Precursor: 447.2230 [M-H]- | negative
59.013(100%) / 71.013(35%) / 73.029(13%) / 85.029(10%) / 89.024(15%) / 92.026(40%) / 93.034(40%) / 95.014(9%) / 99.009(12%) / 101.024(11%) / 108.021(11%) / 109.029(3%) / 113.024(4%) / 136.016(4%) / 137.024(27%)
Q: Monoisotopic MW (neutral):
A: 448.2308
Q: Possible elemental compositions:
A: C21H35F2N2O4P (+0.1 ppm), C21H36O10 (-1.3 ppm), C20H34F2N4O3S (-3.8 ppm); 72 CHNOPSFCl formulas within 5 ppm
Q: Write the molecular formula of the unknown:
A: C21H36O10
Q: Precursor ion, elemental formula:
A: C21H35O10-
Q: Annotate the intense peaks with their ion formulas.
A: 93.034 C6H5O-, 92.026 C6H4O-, 59.013 C2H3O2-
Q: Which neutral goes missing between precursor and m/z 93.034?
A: C15H30O9
Q: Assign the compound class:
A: Prenol lipids / Terpene glycosides
Q: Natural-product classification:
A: Terpenoids; Monoterpenoids
Q: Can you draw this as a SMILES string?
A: CC(C)=CCCC(C)=CCOC1OC(COC2OCC(O)(CO)C2O)C(O)C(O)C1O
Q: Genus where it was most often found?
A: Hypoxis
Q: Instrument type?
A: Orbitrap ID-X
Q: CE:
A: NCE 60%
